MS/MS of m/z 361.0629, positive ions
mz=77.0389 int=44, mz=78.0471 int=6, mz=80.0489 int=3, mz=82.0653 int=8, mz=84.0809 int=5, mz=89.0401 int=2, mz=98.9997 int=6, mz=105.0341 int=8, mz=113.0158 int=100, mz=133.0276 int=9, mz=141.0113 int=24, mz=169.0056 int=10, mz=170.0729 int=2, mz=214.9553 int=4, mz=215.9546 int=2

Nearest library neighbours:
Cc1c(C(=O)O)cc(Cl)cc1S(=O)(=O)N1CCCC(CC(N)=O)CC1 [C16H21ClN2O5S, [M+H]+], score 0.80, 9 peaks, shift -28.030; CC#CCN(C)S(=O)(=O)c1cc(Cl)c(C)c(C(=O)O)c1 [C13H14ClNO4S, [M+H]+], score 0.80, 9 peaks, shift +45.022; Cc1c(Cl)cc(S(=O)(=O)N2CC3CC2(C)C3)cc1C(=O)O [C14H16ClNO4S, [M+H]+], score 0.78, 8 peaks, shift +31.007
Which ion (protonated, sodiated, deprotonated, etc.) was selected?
[M+H]+
Formula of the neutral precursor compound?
C14H17ClN2O5S
Formula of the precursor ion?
C14H18ClN2O5S+
Indicative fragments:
105.0341 = benzoyl; 84.0809 = tetrahydropyridinium (piperidine type); 77.0389 = phenyl
Structure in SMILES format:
Cc1c(C(=O)O)cc(Cl)cc1S(=O)(=O)N1CCC(C(N)=O)CC1
MS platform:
Bruker timsTOF Pro 2
Which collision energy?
60 eV
Collision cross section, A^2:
177.5
